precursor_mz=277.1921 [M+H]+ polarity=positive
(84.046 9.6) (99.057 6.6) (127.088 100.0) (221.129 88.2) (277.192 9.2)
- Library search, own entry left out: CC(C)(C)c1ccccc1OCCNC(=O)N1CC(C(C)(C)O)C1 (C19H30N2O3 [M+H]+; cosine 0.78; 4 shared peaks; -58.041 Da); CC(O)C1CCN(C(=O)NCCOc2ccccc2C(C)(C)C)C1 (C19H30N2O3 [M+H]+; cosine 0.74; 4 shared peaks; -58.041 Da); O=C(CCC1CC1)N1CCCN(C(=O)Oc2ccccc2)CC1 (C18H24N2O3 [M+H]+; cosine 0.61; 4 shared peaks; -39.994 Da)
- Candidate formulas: C13H25FN2O3 (-0.4 ppm), C16H24N2O2 (+3.8 ppm), C11H22F2N6 (-9.3 ppm), C9H21FN8O (+9.4 ppm); 9 CHNOPSFCl formulas within 10 ppm
- Anyone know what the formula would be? C16H24N2O2
- Precursor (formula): C16H25N2O2+
- Unsaturation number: 6
- Tentative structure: CC(C)(C)c1ccccc1OCCNC(=O)N1CCC1
- Identified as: N-[2-(2-tert-butylphenoxy)ethyl]azetidine-1-carboxamide
- Instrument: Bruker timsTOF Pro 2
- Collision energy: 20 eV
- Collision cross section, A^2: 170.5
